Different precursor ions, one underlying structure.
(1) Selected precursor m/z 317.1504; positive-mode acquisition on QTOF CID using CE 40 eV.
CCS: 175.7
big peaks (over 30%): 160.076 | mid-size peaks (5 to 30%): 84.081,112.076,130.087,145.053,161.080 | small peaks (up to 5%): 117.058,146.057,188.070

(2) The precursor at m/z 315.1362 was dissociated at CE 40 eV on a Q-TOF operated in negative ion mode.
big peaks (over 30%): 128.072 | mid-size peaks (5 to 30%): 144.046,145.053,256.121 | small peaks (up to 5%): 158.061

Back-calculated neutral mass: 316.1431 from 317.1504 as [M+H]+, 316.1435 from 315.1362 as [M-H]-.
1. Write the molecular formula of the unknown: C17H20N2O4
2. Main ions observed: from the [M-H]- precursor, 256.121 C15H16N2O2-; 158.061 C10H8NO-; 145.053 C9H7NO-; 144.046 C9H6NO-; 128.072 C6H10NO2-
3. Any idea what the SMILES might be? O(C)c1ccc2[nH]cc(CC(=O)N3CCC(C)(C(=O)O)C3)c2c1
4. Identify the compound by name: 1-[2-(5-methoxy-1H-indol-3-yl)acetyl]-3-methylpyrrolidine-3-carboxylic acid
